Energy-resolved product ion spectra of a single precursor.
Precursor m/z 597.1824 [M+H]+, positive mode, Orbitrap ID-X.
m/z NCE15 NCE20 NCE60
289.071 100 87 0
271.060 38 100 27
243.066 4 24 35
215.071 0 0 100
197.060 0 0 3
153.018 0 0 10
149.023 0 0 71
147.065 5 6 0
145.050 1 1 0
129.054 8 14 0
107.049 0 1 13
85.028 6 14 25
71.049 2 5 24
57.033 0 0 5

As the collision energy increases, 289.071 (C15H13O6+) gives way to 215.071 (C13H11O3+) as the dominant ion.
{"fragments": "289.071 C15H13O6+, 271.060 C15H11O5+, 243.066 C14H11O4+, 215.071 C13H11O3+, 149.023 C8H5O3+, 129.054 C6H9O3+, 107.049 C7H7O+, 85.028 C4H5O2+", "formula": "C27H32O15", "class": "Flavonoids / Flavonoid glycosides", "smiles": "CC1OC(OCC2OC(Oc3cc(O)cc4c3C(=O)C(O)(Cc3ccc(O)cc3)O4)C(O)C(O)C2O)C(O)C(O)C1O"}
